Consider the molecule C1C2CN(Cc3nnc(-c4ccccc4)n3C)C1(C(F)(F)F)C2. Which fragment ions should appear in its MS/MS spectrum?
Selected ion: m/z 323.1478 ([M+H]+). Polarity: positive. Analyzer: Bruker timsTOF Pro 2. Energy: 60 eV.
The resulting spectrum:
172.0875 = 100% "C10H10N3+"
118.0657 = 92%
164.0685 = 77% "C7H9F3N+"
110.0217 = 59%
160.0876 = 52% "C9H10N3+"
115.0358 = 36% "C6H5F2+"
77.0394 = 22% "C6H5+"
104.0501 = 18%
95.0298 = 13% "C6H4F+"
68.9956 = 6% "CF3+"
97.0451 = 6% "C6H6F+"
Collision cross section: 169.2
